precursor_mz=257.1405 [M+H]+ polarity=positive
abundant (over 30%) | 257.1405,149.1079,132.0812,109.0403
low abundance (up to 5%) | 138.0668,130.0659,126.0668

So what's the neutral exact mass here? 256.1324
Candidate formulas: C11H17FN4O2 (-1.3 ppm), C14H16N4O (+3.2 ppm), C13H20O5 (+8.4 ppm); 15 CHNOPSFCl formulas within 10 ppm
Molecular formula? C14H16N4O
Enter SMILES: Cc1nc(C(=O)N2CCCC2c2cccnc2)c[nH]1
Instrument: Bruker timsTOF Pro 2
Energy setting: 20 eV
